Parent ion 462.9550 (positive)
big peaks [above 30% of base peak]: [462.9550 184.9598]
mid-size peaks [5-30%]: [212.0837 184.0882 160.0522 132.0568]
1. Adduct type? [M+H]+
2. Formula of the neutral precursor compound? C20H16Br2O3
3. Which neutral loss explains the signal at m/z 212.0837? C6H5Br2O
4. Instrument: Orbitrap ID-X
5. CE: NCE 20%
